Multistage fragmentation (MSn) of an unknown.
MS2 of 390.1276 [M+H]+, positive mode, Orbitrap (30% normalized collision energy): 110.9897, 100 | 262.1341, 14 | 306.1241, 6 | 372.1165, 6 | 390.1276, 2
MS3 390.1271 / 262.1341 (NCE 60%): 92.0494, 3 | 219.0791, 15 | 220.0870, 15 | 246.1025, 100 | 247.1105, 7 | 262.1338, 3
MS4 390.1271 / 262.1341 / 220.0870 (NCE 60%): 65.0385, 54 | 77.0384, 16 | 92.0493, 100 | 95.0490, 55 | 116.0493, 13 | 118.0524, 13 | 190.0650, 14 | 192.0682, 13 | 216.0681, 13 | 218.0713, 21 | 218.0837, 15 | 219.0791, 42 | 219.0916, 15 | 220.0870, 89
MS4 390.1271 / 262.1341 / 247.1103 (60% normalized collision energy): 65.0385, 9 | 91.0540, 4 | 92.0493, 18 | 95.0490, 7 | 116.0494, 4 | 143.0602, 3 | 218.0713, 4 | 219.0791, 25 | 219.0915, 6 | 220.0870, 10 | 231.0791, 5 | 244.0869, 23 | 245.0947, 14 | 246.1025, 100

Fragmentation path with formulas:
C22H20N3O2S+, minus C5H4O2S gives C17H16N3+, minus C3H6 gives C14H10N3+
C22H20N3O2S+, minus C5H4O2S gives C17H16N3+, minus CH3 gives C16H13N3+
{"formula": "C22H19N3O2S", "smiles": "CC(C)c1ccc(NC(=O)c2cccs2)c(-c2nc3ccccc3[nH]c2=O)c1"}
